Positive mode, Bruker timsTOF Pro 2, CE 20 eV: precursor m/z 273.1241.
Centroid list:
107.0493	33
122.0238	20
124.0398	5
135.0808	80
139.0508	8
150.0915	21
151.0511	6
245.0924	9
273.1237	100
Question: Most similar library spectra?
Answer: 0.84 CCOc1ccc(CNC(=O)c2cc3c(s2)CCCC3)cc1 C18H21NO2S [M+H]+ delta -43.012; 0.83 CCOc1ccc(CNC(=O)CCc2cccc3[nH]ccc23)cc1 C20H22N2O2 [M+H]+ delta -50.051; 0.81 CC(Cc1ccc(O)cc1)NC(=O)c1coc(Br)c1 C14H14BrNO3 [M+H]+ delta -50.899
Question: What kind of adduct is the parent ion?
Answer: [M+H]+
Question: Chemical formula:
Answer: C15H16N2O3
Question: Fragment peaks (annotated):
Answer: 245.0924 C13H13N2O3+, 150.0915 C9H12NO+, 135.0808 C9H11O+, 122.0238 C6H4NO2+, 107.0493 C7H7O+
Question: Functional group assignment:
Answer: amide, benzene ring, pyridine
Question: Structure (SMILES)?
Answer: CCOc1ccc(CNC(=O)c2ccc(O)nc2)cc1
